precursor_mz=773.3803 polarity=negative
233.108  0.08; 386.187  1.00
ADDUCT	[2M-H]-
NEUTRAL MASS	387.1947
FORMULA	C24H25N3O2
SMILES	C(NC1CC2(C1)CC2C(=O)O)c1cn(-c2ccccc2)nc1-c1ccc(C)cc1
INSTRUMENT	Bruker timsTOF Pro 2
COLLISION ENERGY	stepped 20/40/60 eV
CCS	272.8
